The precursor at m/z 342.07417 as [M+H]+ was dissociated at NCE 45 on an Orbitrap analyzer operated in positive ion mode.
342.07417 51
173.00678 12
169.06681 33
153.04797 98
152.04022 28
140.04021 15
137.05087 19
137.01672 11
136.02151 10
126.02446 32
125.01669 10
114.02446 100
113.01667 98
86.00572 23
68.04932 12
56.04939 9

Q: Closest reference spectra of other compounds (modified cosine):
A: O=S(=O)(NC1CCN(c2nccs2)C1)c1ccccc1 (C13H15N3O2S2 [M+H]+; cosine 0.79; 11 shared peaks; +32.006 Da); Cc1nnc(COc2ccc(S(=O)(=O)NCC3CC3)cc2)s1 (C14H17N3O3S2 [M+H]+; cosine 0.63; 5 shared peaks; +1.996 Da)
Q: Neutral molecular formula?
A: C14H16FN3O2S2
Q: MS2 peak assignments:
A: 153.04797 C7H9N2S+, 114.02446 C4H6N2S+, 113.01667 C4H5N2S+
Q: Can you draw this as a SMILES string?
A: Cc1cc(S(=O)(=O)NC2CCN(c3nccs3)C2)ccc1F
